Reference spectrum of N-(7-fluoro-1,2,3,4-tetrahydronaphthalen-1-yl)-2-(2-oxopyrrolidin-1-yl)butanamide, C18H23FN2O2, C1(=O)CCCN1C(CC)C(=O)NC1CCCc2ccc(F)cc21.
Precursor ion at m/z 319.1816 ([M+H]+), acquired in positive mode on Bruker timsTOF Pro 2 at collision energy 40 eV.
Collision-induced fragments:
        mass    abundance   Annotation
--------------------------------------
     149.077           63     C10H10F+
     147.061            2      C10H8F+
     134.054            3       C9H7F+
     129.071            2
     126.092          100     C7H12NO+
     109.045           14       C7H6F+
      98.097            3      C6H12N+
